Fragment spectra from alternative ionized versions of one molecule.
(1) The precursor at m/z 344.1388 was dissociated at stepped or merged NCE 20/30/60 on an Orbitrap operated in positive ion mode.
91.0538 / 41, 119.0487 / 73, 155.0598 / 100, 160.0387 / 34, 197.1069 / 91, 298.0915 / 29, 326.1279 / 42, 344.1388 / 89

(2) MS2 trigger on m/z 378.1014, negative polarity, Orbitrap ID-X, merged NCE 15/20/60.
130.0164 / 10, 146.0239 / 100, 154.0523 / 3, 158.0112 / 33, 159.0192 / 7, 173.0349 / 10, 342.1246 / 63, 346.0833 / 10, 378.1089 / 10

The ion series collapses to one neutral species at 343.1315 from 344.1388 as [M+H]+; 343.1320 from 378.1014 as [M+Cl]-.
Top-ranked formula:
C21H17N3O2
What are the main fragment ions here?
from the [M+Cl]- precursor, 342.1246 C21H16N3O2-
Annotated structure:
N#Cc1ccc2[nH]cc(CCCCN3C(=O)c4ccccc4C3=O)c2c1
